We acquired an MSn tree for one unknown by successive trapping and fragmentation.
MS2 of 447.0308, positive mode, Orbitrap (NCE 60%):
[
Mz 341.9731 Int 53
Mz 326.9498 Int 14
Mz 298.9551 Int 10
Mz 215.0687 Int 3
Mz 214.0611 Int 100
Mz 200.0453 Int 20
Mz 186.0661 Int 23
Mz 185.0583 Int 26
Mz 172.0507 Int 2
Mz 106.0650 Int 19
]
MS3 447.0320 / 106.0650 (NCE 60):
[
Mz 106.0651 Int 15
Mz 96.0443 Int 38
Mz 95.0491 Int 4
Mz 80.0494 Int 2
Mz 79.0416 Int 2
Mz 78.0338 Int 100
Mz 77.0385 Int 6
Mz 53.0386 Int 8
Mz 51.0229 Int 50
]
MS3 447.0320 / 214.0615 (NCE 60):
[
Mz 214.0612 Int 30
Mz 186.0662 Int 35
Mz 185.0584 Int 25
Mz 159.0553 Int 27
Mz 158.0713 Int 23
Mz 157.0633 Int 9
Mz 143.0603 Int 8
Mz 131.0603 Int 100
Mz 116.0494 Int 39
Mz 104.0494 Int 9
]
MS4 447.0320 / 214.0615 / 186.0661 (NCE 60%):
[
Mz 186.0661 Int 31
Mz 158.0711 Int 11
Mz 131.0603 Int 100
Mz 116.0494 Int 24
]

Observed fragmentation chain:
C18H16IN4O2+, minus C11H8IN3O2 gives C7H8N+
C18H16IN4O2+, minus C7H8IN gives C11H8N3O2+, minus CO gives C10H8N3O+
1. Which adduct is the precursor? [M+H]+
2. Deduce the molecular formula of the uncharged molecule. C18H15IN4O2
3. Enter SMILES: COc1cc2c(cc1I)ncc1[nH]c(=O)n(C(C)c3ccccn3)c12
